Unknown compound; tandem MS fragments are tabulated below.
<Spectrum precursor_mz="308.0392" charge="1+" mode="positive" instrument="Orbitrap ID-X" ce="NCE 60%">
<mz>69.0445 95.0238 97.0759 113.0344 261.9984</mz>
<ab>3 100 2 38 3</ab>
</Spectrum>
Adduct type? [M+H]+. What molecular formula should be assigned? C13H14BrN3O. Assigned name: N-(4-bromo-3-methylphenyl)-1-ethyl-1H-pyrazole-5-carboxamide. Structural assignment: CCn1nccc1C(=O)Nc1ccc(Br)c(C)c1.
